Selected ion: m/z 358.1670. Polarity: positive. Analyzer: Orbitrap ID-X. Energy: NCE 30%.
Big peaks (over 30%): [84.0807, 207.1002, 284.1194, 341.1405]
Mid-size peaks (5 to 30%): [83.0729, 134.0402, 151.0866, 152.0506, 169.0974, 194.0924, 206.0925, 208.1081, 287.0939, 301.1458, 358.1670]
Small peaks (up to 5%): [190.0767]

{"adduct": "[M+H]+", "neutral_mass": "357.1601", "formula": "C18H20FN5O2", "class": "Benzenoids > Benzene and substituted derivatives > Benzonitriles", "smiles": "Cn1c(=O)cc(N2CCCC(N)C2)n(Cc2cc(F)ccc2C#N)c1=O", "name": "Trelagliptin"}
